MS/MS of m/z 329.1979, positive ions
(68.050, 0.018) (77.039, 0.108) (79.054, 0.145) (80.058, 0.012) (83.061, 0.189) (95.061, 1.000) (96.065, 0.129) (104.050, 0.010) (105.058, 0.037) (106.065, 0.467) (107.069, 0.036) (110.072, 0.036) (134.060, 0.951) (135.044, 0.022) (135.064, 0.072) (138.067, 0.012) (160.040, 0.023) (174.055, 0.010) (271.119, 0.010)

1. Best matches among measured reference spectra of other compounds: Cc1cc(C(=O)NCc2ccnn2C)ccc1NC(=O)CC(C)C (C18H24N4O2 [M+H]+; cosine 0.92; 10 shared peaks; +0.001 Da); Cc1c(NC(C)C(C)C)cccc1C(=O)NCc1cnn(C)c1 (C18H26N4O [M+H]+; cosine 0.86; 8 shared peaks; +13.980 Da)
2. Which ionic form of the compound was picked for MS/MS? [M+H]+
3. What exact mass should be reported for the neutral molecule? 328.1899
4. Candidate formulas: C18H24N4O2 (+2.1 ppm), C15H28ClF3N2 (+4.0 ppm), C12H26F2N4O4 (-4.8 ppm), C10H29ClN8S (-5.5 ppm), C15H30F2O3S (+6.9 ppm); 29 CHNOPSFCl formulas within 10 ppm
5. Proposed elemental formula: C18H24N4O2
6. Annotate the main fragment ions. 134.060 C8H8NO+; 106.065 C7H8N+; 95.061 C5H7N2+
7. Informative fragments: 77.039 = phenyl
8. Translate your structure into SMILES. Cc1cc(C(=O)NCc2cncn2C)ccc1NC(=O)CC(C)C
9. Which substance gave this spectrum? 3-methyl-N-[(1-methyl-1H-imidazol-5-yl)methyl]-4-(3-methylbutanamido)benzamide
10. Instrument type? Bruker timsTOF Pro 2
11. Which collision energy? 60 eV
12. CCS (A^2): 191.7
